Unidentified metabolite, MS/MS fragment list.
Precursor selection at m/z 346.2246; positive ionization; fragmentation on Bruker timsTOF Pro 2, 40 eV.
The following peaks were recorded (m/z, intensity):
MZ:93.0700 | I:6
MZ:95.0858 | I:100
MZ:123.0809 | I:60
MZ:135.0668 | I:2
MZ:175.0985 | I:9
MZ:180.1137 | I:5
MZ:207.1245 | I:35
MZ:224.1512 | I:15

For [M+H]+ the neutral molecule weighs 346.2246 - 1.0073 = 345.2173.
For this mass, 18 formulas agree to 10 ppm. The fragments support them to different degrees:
C16H32N3O3P -2.3 ppm, 100%
C18H27N5O2 +2.5 ppm, 100%
C17H32ClN3O2 -2.8 ppm, 98%
C17H31NO6 +6.3 ppm, 96%
Tie-break: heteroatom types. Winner C18H27N5O2 (+2.5 ppm, RDBE 8); runner-up C16H32N3O3P needs more element kinds.
So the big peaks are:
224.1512 C10H18N5O+, loss of C8H10O
207.1245 C10H15N4O+, loss of C8H13NO
180.1137 C9H14N3O+, loss of C9H14N2O
175.0985 C9H11N4+, loss of C9H17NO2
123.0809 C8H11O+, loss of C10H17N5O
95.0858 C7H11+, loss of C11H17N5O2
93.0700 C7H9+, loss of C11H19N5O2
Result: N-{[(2R,4R)-1-(6-aminopyrimidin-4-yl)-4-methoxypyrrolidin-2-yl]methyl}-2-cyclopentylidenepropanamide | C18H27N5O2 | COC1CC(CNC(=O)C(C)=C2CCCC2)N(c2cc(N)ncn2)C1
